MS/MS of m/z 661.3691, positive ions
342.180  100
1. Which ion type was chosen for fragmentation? [2M+Na]+
2. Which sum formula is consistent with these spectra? C17H25N3O3
3. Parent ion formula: C34H50N6NaO6+
4. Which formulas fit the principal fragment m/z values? 342.180 C17H25N3NaO3+
5. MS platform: Bruker timsTOF Pro 2
6. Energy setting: 20 eV
7. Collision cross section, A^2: 259.2
